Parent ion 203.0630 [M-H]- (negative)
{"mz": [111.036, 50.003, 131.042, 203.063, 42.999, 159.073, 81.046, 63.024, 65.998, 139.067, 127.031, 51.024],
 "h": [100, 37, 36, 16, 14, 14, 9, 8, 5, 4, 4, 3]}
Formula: C8H10F2N2O2
Fragments: 159.073 C7H9F2N2-, 139.067 C7H8FN2-, 131.042 C5H5F2N2-, 127.031 C5H4FN2O-, 111.036 C5H4FN2-, 81.046 C4H5N2-
Smiles: C(=O)(O)c1c(C)nn(CC)c1C(F)F
Name: 5-(difluoromethyl)-1-ethyl-3-methyl-1H-pyrazole-4-carboxylic acid
Instrument: Orbitrap ID-X, MSn scans merged into one pseudo-MS2
Collision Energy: merged NCE 15/20/40/60
